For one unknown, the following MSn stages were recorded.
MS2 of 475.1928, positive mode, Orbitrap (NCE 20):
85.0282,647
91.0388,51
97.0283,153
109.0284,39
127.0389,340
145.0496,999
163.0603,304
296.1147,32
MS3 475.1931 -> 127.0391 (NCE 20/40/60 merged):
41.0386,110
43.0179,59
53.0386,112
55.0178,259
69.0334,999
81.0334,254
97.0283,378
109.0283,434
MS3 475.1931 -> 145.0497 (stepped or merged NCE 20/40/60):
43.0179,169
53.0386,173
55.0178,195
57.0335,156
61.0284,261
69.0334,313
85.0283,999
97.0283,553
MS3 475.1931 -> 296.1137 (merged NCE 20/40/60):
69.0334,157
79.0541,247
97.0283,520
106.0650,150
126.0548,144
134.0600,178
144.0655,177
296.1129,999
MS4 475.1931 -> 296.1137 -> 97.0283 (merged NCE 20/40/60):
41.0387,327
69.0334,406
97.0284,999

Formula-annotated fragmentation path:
C20H31N2O11+ -(C14H24N2O8)-> C6H7O3+
C20H31N2O11+ -(C14H22N2O7)-> C6H9O4+
C20H31N2O11+ -(C6H13NO5)-> C14H18NO6+ -(C9H13NO4)-> C5H5O2+
{"adduct": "[M+NH4]+", "formula": "C20H27NO11", "class": "Organic oxygen compounds > Organooxygen compounds > Carbohydrates and carbohydrate conjugates", "smiles": "N#CC(OC1OC(COC2OC(CO)C(O)C(O)C2O)C(O)C(O)C1O)c1ccccc1", "name": "amygdalin"}
